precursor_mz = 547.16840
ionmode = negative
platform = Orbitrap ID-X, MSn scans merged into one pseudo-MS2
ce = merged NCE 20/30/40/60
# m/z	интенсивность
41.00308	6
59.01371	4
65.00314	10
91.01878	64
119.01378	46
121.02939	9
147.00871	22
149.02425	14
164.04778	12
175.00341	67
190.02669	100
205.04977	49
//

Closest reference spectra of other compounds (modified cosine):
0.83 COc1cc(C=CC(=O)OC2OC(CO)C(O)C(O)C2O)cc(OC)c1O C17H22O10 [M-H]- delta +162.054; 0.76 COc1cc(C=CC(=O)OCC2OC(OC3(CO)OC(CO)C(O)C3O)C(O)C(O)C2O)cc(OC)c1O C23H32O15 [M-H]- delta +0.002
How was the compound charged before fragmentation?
[M-H]-
Determine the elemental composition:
C23H32O15
Assigned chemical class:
Cinnamic acids and derivatives / Hydroxycinnamic acids and derivatives
Key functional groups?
ester, phenol, alcohol, methoxy, glycoside, benzene ring
Elucidated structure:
COc1cc(C=CC(=O)OC2C(O)C(CO)OC2(CO)OC2OC(CO)C(O)C(O)C2O)cc(OC)c1O
Name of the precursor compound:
Sibiricose A6
What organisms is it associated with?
Polygala tenuifolia, Polygala sibirica, among others
